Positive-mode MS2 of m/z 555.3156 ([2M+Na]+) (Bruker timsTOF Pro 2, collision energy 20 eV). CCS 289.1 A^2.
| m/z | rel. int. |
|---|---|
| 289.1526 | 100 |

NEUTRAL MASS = 266.1630
FORMULA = C14H22N2O3
RDBE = 5
